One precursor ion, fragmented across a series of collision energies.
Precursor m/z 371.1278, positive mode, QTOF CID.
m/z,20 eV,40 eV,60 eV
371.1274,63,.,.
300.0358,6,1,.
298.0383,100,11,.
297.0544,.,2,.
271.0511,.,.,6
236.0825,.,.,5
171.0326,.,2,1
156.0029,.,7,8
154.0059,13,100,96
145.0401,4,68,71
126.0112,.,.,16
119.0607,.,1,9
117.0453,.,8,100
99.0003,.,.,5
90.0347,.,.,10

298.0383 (C15H9ClN3O2+) rules the low-energy spectrum, and 117.0453 (C7H5N2+) rules the high-energy one.
Adduct: [M+H]+
Fragments: 298.0383 C15H9ClN3O2+; 154.0059 C7H5ClNO+; 145.0401 C8H5N2O+; 126.0112 C6H5ClN+; 117.0453 C7H5N2+
Formula: C19H19ClN4O2
Smiles: C(NC(=O)c1ccc(NC(=O)c2cnc3cc[nH]c3c2)cc1Cl)C(C)C
Name: N-{3-chloro-4-[(2-methylpropyl)carbamoyl]phenyl}-1H-pyrrolo[3,2-b]pyridine-6-carboxamide
